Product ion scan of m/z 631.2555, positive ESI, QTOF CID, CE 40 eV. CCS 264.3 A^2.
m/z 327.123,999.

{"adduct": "[2M+Na]+", "formula": "C15H17FN4O2", "fragments": "327.123 C15H17FN4NaO2+"}
